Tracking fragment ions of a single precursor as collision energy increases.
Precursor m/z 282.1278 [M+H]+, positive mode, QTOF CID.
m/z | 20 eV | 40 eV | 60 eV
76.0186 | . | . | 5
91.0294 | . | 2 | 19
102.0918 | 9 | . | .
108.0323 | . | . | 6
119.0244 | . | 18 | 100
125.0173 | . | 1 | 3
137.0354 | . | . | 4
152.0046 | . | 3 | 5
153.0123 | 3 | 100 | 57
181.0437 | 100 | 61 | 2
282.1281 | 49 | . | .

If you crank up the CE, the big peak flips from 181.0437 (C8H9N2OS+) to 119.0244 (C6H3N2O+).
Formula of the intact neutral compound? C13H19N3O2S. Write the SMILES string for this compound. CCSc1ccc(NC(=O)N2CCCC(O)C2)cn1.
